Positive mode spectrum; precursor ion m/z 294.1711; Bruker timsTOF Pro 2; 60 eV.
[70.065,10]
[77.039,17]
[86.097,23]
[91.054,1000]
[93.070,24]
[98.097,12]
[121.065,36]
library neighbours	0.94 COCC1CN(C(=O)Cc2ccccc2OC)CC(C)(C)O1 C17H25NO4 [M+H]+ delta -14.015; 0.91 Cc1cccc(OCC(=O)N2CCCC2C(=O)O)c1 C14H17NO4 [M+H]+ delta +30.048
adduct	[M+H]+
formula	C16H23NO4
smiles	CCC(CC)(NC(=O)COc1ccccc1C)C(=O)OC
